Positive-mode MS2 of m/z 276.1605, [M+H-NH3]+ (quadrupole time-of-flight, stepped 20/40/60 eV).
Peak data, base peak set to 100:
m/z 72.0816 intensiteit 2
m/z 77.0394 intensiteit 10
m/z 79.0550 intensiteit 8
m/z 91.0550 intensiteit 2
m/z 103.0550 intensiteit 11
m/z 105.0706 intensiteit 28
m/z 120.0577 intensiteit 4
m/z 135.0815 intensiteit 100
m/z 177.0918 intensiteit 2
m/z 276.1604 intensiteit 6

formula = C16H24N2O3
groups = amide, methoxy, benzene ring
smiles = COc1ccccc1C(C)CC(=O)N(CC(N)=O)C(C)C
